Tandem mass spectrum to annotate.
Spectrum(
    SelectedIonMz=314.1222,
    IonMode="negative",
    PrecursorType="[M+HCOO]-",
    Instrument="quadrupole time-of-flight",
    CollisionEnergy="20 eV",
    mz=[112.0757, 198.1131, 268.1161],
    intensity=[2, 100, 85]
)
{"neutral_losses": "CH2O2 (formic acid from the adduct) to 268.1161", "formula": "C11H18F3NO3", "smiles": "C1CC(O)(C(F)(F)F)CCCN1C(=O)C(C)(C)O"}
